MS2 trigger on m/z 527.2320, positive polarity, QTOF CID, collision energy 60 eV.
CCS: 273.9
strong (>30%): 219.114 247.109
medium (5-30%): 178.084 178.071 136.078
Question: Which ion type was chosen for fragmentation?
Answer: [2M+Na]+
Question: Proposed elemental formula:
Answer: C11H16N4O3
Question: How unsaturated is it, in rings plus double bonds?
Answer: 6
Question: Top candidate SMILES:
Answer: COCCN1CN(C(=O)c2cc(C)n[nH]2)CC1=O
